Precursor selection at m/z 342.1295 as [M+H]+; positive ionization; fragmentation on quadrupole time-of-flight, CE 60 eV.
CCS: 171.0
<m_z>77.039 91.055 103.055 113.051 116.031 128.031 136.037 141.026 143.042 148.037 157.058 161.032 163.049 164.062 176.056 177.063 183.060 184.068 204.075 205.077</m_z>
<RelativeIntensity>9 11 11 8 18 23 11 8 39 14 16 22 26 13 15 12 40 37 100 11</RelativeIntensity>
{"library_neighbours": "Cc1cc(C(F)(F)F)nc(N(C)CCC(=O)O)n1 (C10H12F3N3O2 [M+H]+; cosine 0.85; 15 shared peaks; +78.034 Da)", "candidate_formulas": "C16H24NO3PS (+2.3 ppm), C13H14F3N7O (+3.0 ppm), C26H15N (+5.2 ppm), C13H22F2NO5P (+5.4 ppm), C18H16F5N (+5.7 ppm); 63 CHNOPSFCl formulas within 10 ppm", "formula": "C13H14F3N7O", "fragments": "204.075 C8H9F3N3+, 184.068 C8H8F2N3+, 163.049 C6H6F3N2+, 161.032 C6H4F3N2+, 143.042 C6H5F2N2+", "smiles": "Cc1cc(C(F)(F)F)nc(N(C)Cc2nnc3n2CCNC3=O)n1"}
